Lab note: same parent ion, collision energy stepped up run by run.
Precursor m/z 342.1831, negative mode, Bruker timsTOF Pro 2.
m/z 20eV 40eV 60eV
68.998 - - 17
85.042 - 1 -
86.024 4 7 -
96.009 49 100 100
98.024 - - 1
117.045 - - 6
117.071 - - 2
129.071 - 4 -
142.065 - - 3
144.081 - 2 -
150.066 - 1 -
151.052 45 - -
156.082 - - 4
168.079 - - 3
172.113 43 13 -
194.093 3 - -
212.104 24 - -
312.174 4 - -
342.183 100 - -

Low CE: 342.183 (C19H24N3O3-) most intense. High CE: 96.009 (C4H2NO2-) most intense.
{"adduct": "[M-H]-", "fragments": "212.104 C9H14N3O3-, 172.113 C12H14N-, 151.052 C7H7N2O2-, 96.009 C4H2NO2-, 68.998 C3HO2-", "formula": "C19H25N3O3", "smiles": "C(=O)(NCc1cc(CC)no1)N(CCO)C1CCCc2ccccc21", "name": "3-[(3-ethyl-1,2-oxazol-5-yl)methyl]-1-(2-hydroxyethyl)-1-(1,2,3,4-tetrahydronaphthalen-1-yl)urea"}
